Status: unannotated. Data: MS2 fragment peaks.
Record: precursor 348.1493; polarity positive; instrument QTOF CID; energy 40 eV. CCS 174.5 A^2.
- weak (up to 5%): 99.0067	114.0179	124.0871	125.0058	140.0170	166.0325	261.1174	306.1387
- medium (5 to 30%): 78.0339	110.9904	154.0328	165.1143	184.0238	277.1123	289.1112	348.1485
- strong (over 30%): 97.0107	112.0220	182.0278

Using [M+H]+, the arithmetic 348.1493 - 1.0073 gives 347.1420 Da for M.
Formula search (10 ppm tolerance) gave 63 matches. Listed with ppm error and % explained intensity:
C16H21N5O2S +1.2 ppm, 100%
C13H22FN5O3S -2.1 ppm, 97%
C14H23FN3O4P +2.9 ppm, 98%
C15H25NO6S +5.1 ppm, 100%
The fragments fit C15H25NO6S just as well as C16H21N5O2S, but the true formula is C16H21N5O2S (+1.2 ppm, RDBE 9).
Formulas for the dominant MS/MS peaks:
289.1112 C14H17N4OS+, loss of C2H5NO
277.1123 C13H17N4OS+, loss of C3H5NO
182.0278 C8H8NO2S+, loss of C8H14N4
165.1143 C8H13N4+, loss of C8H9NO2S
112.0220 C5H6NS+, loss of C11H16N4O2
110.9904 C5H3OS+, loss of C11H19N5O
97.0107 C5H5S+, loss of C11H17N5O2
Conclusion: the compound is CC(=O)NCc1ccc(C(=O)N2CCn3c(nnc3C(C)C)C2)s1, formula C16H21N5O2S.
